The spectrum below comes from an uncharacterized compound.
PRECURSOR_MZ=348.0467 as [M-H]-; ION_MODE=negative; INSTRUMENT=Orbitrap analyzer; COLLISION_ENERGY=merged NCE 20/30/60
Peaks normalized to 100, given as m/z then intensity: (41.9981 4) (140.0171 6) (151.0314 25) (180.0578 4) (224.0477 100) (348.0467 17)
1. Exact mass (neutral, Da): 349.0539
2. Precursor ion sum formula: C17H15ClNO3S-
3. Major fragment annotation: 224.0477 C11H11ClNO2-; 151.0314 C9H8Cl-; 140.0171 C6H6NOS-
4. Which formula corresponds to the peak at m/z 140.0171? C6H6NOS-
5. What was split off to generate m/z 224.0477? C6H4OS
6. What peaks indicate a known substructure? 41.9981 = cyanate
7. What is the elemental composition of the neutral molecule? C17H16ClNO3S
8. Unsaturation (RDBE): 10
9. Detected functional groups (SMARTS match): carboxylic acid; amide; benzene ring; pyrrolidine; thiophene; aryl chloride
10. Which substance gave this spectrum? (3S,4R)-4-(4-chlorophenyl)-1-[2-(thiophen-3-yl)acetyl]pyrrolidine-3-carboxylic acid
11. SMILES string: O=C(O)C1CN(C(=O)Cc2ccsc2)CC1c1ccc(Cl)cc1
